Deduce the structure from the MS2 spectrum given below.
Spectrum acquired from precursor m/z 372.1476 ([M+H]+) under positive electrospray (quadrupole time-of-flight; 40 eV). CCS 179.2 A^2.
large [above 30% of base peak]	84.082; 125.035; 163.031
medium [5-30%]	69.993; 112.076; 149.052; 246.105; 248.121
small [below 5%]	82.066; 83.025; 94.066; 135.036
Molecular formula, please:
C18H18FN5O3
Structure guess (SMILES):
Cc1cc(NC(=O)N2CCCC(c3nc(-c4ccc(F)cc4)no3)C2)no1
